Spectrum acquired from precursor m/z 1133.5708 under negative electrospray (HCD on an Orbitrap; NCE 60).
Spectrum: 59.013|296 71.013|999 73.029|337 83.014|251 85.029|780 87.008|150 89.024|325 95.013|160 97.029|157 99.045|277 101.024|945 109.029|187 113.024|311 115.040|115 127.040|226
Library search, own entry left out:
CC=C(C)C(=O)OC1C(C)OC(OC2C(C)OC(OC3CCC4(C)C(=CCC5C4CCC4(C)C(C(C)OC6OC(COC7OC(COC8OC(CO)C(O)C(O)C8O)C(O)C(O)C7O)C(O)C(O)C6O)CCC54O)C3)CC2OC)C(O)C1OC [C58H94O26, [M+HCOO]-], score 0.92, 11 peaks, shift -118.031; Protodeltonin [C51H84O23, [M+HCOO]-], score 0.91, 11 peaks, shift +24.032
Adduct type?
[M+HCOO]-
Provide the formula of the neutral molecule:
C54H88O22
What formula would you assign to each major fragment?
101.024 C4H5O3-; 85.029 C4H5O2-; 71.013 C3H3O2-
Compound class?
Prenol lipids / Terpene glycosides
Report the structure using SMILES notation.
CC1OC(OC2C(OC3CCC4(C)C(CCC5(C)C4C=CC46OCC7(CCC(C)(C)CC74)C(OC4OC(C)C(O)C(O)C4O)CC56C)C3(C)CO)OC(CO)C(O)C2OC2OC(CO)C(O)C(O)C2O)C(O)C(O)C1O
